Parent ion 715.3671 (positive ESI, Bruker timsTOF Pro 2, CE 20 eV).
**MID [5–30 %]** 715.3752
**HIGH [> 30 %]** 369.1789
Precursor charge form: [2M+Na]+
Top-ranked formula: C19H26N2O4
What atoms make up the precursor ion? C38H52N4NaO8+
Calc. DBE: 8
